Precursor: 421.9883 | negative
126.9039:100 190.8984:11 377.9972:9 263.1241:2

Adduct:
[M-H]-
Formula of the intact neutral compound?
C17H14INO4
Any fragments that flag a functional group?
126.9039 = iodide
Best-matching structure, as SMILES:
CC(C)c1cc2oc(=O)c(I)c(O)c2c(=O)n1-c1ccccc1
MS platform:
Orbitrap ID-X
Energy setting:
NCE 30
